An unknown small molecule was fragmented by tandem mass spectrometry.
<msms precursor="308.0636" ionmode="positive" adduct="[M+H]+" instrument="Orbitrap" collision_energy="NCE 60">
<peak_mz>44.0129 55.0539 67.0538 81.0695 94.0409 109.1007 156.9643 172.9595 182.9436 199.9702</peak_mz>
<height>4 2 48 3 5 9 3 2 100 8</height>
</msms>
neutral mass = 307.0572
precursor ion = C15H19BrNO+
fragments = 182.9436 C7H4BrO+; 109.1007 C8H13+; 67.0538 C5H7+
formula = C15H18BrNO
rdbe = 7
groups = amide, benzene ring, aryl bromide
smiles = O=C(NCCC1=CCCCC1)c1ccccc1Br
name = 2-bromo-N-[2-(1-cyclohexen-1-yl)ethyl]benzamide
